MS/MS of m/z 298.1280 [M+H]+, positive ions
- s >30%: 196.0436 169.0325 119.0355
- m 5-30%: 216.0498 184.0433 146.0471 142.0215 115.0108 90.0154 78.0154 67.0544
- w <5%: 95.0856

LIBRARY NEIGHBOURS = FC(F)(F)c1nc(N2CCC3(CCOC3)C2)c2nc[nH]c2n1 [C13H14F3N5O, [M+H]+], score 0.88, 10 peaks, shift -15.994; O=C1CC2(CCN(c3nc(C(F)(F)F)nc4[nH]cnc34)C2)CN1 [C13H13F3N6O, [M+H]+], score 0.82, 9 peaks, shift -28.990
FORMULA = C13H14F3N5
FRAGMENTS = 216.0498 C7H5F3N5+; 196.0436 C7H4F2N5+; 184.0433 C6H4F2N5+; 169.0325 C6H3F2N4+; 119.0355 C5H3N4+
SMILES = FC(F)(F)c1nc(N2CCC3CCCC32)c2nc[nH]c2n1
INSTRUMENT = Bruker timsTOF Pro 2
COLLISION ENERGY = 60 eV
CCS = 160.9
